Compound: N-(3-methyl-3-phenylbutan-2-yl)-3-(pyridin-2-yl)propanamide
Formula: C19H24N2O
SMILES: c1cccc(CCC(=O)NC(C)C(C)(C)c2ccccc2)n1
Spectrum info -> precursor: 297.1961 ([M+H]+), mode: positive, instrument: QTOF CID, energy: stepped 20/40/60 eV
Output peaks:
**S (>30%)** 106.066 [C7H8N+] 134.061 [C8H8NO+]
**M (5-30%)** 78.034 [C5H4N+] 91.055 [C7H7+] 105.070 [C8H9+] 297.197 [C19H25N2O+]
Ion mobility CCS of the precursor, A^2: 172.7
